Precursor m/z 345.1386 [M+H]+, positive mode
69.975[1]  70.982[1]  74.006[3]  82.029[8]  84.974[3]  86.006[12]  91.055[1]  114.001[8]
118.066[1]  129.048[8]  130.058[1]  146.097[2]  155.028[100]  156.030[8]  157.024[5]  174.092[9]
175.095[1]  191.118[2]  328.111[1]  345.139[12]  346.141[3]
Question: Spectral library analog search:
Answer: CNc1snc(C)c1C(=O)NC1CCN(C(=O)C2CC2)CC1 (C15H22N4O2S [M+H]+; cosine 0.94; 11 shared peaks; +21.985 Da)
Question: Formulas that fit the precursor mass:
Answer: C17H20N4O2S (+1.8 ppm), C11H23Cl2FN6O (+5.5 ppm), C10H20F3N6O2P (-7.0 ppm), C17H17FN4O3 (+8.3 ppm); 72 CHNOPSFCl formulas within 10 ppm
Question: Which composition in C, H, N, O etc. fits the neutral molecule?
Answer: C17H20N4O2S
Question: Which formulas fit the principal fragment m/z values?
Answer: 174.092 C11H12NO+, 155.028 C6H7N2OS+, 129.048 C5H9N2S+, 82.029 C4H4NO+
Question: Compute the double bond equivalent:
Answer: 10
Question: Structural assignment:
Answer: CNc1snc(C)c1C(=O)NCc1cccc(N2CCCC2=O)c1
Question: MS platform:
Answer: Bruker timsTOF Pro 2
Question: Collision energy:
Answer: stepped 20/40/60 eV
Question: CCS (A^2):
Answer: 181.1
